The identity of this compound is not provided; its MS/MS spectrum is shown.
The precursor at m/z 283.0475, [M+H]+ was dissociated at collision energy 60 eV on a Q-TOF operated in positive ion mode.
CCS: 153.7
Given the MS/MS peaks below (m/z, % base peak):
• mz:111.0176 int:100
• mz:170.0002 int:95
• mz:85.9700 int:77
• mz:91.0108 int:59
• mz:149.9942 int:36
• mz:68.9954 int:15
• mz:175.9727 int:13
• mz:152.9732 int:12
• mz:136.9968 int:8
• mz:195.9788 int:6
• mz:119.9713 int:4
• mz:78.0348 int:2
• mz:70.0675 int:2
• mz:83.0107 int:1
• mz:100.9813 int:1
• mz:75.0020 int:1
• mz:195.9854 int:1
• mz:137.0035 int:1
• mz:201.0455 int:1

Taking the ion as [M+H]+, the neutral mass is 283.0475 - 1.0073 = 282.0402 Da.
Formula: C8H9F3N4O2S, +1.4 ppm, RDBE 5 (one of 53 candidates at 10 ppm).
Breaking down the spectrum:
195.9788 C4HF3N3OS+, loss of C4H9NO
175.9727 C4F2N3OS+, loss of C4H10FNO
170.0002 C3H3F3N3S+, loss of C5H7NO2
152.9732 C3F3N2S+, loss of C5H10N2O2
119.9713 C3F2NS+, loss of C5H10FN3O2
68.9954 CF3+, loss of C7H10N4O2S
Q: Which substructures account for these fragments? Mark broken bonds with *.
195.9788 *C(=O)Nc1nnc(C(F)(F)F)s1
170.0002 *Nc1nnc(C(F)(F)F)s1
152.9732 *c1nnc(C(F)(F)F)s1
68.9954 *C(F)(F)F
Output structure O=C(Nc1nnc(C(F)(F)F)s1)NC1CC(O)C1, formula C8H9F3N4O2S.
